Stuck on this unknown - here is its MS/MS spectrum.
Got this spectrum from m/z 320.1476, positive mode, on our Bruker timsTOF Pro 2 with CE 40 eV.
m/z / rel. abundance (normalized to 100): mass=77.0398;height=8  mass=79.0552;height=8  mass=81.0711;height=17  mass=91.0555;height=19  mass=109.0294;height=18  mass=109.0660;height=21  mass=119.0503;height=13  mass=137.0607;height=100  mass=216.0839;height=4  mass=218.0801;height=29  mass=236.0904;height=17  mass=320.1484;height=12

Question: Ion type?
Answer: [M+H]+
Question: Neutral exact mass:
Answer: 319.1395
Question: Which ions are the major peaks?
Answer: 236.0904 C10H13F3NO2+, 218.0801 C12H12NO3+, 81.0711 C6H9+
Question: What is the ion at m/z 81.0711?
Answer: C6H9+
Question: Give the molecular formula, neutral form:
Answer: C15H20F3NO3
Question: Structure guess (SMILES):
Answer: CC(C)c1ccoc1C(=O)N(CC(F)(F)F)C1CCCOC1
